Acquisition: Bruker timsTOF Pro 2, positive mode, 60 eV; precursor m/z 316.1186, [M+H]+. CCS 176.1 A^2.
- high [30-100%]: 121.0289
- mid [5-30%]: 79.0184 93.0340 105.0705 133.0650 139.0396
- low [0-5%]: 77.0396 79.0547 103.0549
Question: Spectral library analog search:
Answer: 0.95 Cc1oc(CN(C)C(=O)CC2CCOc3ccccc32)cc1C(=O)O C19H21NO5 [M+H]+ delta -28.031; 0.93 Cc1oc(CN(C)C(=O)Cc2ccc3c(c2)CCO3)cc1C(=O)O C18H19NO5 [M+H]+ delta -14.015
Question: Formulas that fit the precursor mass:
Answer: C17H17NO5 (+2.1 ppm), C11H18N5O4P (+5.3 ppm), C8H22N5O4PS (-5.4 ppm), C18H18FNOS (+6.4 ppm), C7H16ClF2N9O (-6.7 ppm); 44 CHNOPSFCl formulas within 10 ppm
Question: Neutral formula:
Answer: C17H17NO5
Question: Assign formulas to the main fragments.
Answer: 139.0396 C7H7O3+, 121.0289 C7H5O2+, 105.0705 C8H9+
Question: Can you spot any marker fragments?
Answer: 77.0396 = phenyl
Question: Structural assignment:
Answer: Cc1oc(CNC(=O)C2COc3ccccc3C2)cc1C(=O)O
